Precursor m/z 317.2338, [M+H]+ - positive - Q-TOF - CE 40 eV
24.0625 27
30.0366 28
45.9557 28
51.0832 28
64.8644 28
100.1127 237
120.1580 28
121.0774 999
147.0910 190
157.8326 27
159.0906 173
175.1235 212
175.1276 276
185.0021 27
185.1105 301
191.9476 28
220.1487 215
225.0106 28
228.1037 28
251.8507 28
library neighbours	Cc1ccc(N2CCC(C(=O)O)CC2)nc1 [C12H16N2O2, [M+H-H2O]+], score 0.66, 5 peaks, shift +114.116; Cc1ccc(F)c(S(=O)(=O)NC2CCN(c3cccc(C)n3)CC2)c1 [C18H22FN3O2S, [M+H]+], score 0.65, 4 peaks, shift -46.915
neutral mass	316.2263
candidate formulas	C18H28N4O (+0.7 ppm), C18H36S2 (+2.2 ppm), C17H33ClN2O (-5.1 ppm); 11 CHNOPSFCl formulas within 10 ppm
formula	C18H28N4O
fragments	220.1487 C12H18N3O+, 185.1105 C12H13N2+, 175.1235 C11H15N2+, 121.0774 C7H9N2+, 100.1127 C6H14N+
rdbe	7
groups	amide; primary amine; pyridine; piperidine
smiles	C1(C)CC(N)CCN1C(=O)C1CCN(c2ccc(C)cn2)CC1
